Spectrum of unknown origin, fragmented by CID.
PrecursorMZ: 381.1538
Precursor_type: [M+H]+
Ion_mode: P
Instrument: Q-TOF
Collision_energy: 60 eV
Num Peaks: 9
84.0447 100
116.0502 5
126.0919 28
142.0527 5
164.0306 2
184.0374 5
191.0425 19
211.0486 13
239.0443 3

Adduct [M+H]+ -> M = 381.1538 - 1.0073 = 380.1465 Da
formula_candidates=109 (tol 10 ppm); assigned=C18H19F3N4O2; error=+1.3 ppm; rdbe=10
Annotated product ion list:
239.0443 C11H6F3N2O+, loss of C7H14N2O
211.0486 C10H6F3N2+, loss of C8H14N2O2
142.0527 C9H6N2+, loss of C9H14F3N2O2
126.0919 C7H12NO+, loss of C11H8F3N3O
84.0447 C4H6NO+, loss of C14H14F3N3O
Rough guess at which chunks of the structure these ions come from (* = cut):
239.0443 *C(=O)c1cccc(-n2nccc2C(F)(F)F)c1
211.0486 *c1cccc(-n2nccc2C(F)(F)F)c1
142.0527 *c1cccc(-n2nccc2*)c1
126.0919 *C1CC(=O)N(C(C)C)C1
Output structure C(C)(C)N1CC(NC(=O)c2cccc(-n3nccc3C(F)(F)F)c2)CC1=O, formula C18H19F3N4O2.
